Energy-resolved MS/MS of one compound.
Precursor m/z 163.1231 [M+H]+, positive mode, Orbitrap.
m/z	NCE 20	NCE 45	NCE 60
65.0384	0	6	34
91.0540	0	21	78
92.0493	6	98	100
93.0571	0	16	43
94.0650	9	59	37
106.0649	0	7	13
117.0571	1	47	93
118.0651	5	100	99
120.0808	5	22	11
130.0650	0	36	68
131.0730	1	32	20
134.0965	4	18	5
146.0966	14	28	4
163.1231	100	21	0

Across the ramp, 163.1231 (C10H15N2+) is the base peak at the low end and 92.0493 (C6H6N+) at the high end.
FRAGMENTS: 146.0966 C10H12N+; 134.0965 C9H12N+; 131.0730 C9H9N+; 130.0650 C9H8N+; 120.0808 C8H10N+; 118.0651 C8H8N+; 117.0571 C8H7N+; 106.0649 C7H8N+
FORMULA: C10H14N2
CLASS: Alkaloids and derivatives
SMILES: N1CCCCC1c1cccnc1
NAME: 3-(piperidin-2-yl)pyridine
REPORTED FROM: Nicotiana glauca, Anabasis aphylla, among others
